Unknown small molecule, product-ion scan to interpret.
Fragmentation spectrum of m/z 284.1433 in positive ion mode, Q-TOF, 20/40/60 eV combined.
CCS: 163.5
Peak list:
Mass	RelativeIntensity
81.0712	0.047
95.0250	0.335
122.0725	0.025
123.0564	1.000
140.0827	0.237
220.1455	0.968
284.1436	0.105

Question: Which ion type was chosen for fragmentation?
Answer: [M+H]+
Question: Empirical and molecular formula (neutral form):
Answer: C13H21N3O2S
Question: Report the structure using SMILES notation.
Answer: CCn1ccc(C(=O)NC2CCCC(S(C)=O)C2)n1
